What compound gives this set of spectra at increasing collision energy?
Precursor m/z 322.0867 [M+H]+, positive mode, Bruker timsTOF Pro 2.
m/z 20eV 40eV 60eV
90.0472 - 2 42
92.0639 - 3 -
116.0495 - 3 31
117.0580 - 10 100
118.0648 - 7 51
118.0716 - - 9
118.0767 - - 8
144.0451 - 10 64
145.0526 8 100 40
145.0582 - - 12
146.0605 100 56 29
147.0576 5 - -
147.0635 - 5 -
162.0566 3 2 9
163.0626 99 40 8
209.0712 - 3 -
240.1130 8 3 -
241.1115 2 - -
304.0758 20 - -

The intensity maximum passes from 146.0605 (C9H8NO+) at low energy to 117.0580 (C8H7N+) at high energy.
{"fragments": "304.0758 C14H14N3O3S+; 163.0626 C9H9NO2+; 146.0605 C9H8NO+; 145.0526 C9H7NO+; 144.0451 C9H6NO+; 118.0648 C8H8N+; 117.0580 C8H7N+; 116.0495 C8H6N+", "formula": "C14H15N3O4S", "smiles": "Cc1c(S(=O)(=O)N2CCc3cccc(C(=O)O)c32)cnn1C"}
